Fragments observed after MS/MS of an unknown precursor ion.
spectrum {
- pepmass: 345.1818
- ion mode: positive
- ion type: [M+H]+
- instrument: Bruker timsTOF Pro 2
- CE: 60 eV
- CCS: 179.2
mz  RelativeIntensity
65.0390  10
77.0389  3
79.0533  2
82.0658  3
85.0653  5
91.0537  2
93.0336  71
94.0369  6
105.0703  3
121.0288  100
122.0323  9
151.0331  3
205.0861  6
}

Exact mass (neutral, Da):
344.1736
Precursor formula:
C19H25N2O4+
Assign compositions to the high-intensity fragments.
205.0861 C12H13O3+, 121.0288 C7H5O2+, 93.0336 C6H5O+, 85.0653 C5H9O+, 82.0658 C5H8N+, 77.0389 C6H5+, 65.0390 C5H5+
m/z 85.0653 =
C5H9O+
Assign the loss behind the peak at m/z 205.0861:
C7H12N2O
Diagnostic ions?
77.0389 = phenyl
Which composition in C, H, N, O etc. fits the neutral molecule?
C19H24N2O4
Equivalents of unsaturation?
9
Groups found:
amide; lactam; benzene ring; pyrrolidine
SMILES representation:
C1CCC(COc2cccc(C(=O)N3C4CCC3CC(=O)NC4)c2)O1
